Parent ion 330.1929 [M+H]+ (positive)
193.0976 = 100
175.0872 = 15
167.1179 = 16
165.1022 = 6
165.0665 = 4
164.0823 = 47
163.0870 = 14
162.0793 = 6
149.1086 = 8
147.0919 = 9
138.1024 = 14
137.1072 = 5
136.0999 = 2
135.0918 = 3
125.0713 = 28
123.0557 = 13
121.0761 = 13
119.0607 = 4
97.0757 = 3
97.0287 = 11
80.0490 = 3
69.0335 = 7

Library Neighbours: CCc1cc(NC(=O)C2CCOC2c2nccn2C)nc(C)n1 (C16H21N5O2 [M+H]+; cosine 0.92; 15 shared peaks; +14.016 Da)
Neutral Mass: 329.1852
Formula: C17H23N5O2
Precursor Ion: C17H24N5O2+
Fragments: 193.0976 C10H13N2O2+, 164.0823 C8H10N3O+, 125.0713 C6H9N2O+
Groups: amide; imidazole; pyrimidine
Smiles: CCc1cc(NC(=O)C2CCOC2c2nccn2CC)nc(C)n1
Instrument: Bruker timsTOF Pro 2
Collision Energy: 40 eV
Ccs: 181.2
